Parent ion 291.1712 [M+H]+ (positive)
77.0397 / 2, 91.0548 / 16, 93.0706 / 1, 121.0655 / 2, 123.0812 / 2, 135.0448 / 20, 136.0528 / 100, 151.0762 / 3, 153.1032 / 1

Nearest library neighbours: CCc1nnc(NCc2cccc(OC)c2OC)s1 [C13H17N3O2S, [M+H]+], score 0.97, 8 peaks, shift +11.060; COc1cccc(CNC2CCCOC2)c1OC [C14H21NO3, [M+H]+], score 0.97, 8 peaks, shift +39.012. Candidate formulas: C9H22N8OS (+0.7 ppm), C13H23FN2O4 (-0.9 ppm), C16H22N2O3 (+3.0 ppm), C16H25ClF2 (+9.1 ppm); 15 CHNOPSFCl formulas within 10 ppm. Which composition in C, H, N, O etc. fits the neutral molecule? C16H22N2O3. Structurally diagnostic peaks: 91.0548 = benzyl/tropylium. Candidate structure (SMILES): N(Cc1cccc(OC)c1OC)c1cc(C(C)(C)C)on1. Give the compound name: 5-tert-butyl-N-[(2,3-dimethoxyphenyl)methyl]-1,2-oxazol-3-amine. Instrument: Bruker timsTOF Pro 2. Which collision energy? 40 eV. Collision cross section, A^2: 171.1.
